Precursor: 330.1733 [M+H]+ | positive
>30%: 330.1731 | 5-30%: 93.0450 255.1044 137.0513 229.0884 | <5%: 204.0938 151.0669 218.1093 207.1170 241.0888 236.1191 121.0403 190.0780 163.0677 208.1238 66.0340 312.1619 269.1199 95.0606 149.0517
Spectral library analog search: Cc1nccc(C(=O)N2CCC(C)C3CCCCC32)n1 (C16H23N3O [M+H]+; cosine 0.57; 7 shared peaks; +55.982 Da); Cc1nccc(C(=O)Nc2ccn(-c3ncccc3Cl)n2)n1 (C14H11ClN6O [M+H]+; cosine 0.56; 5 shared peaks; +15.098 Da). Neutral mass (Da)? 329.1652. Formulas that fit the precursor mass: C14H21F2N5O2 (-0.9 ppm), C17H20FN5O (+2.5 ppm), C9H24FN7O3S (+4.5 ppm), C14H30ClFNO2P (-8.0 ppm); 34 CHNOPSFCl formulas within 10 ppm. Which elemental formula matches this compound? C17H20FN5O. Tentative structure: Cc1cnc(C(=O)Nc2cc(F)ccc2N2CCN(C)CC2)cn1. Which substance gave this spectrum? N-[5-fluoro-2-(4-methylpiperazin-1-yl)phenyl]-5-methylpyrazine-2-carboxamide. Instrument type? Bruker timsTOF Pro 2. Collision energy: stepped 20/40/60 eV. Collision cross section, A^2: 175.9.
